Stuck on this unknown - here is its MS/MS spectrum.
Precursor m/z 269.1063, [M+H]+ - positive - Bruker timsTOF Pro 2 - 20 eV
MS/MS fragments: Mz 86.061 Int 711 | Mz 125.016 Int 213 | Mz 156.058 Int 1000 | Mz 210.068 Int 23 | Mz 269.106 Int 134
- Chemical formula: C13H17ClN2O2
- Proposed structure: CN(Cc1ccccc1Cl)C(=O)C1COCCN1
